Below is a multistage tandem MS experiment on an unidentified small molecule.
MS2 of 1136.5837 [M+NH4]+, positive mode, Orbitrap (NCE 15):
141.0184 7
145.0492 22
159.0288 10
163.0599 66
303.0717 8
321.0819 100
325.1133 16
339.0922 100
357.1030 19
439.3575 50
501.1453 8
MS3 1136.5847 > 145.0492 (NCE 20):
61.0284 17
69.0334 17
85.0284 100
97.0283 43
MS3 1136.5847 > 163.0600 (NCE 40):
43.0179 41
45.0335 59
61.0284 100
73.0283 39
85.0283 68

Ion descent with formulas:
C54H90NO24+ -(C48H81NO20)-> C6H9O4+
C54H90NO24+ -(C48H79NO19)-> C6H11O5+
1. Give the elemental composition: C54H86O24
2. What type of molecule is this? Terpene glycosides
3. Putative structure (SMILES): CC1(C)CCC2(C(=O)OC3OC(CO)C(O)C(O)C3O)CCC3(C)C(=CCC4C5(C)CCC(OC6OC(C(=O)O)C(OC7OC(CO)C(O)C(O)C7O)C(OC7OC(CO)C(O)C(O)C7O)C6O)C(C)(C)C5CCC43C)C2C1
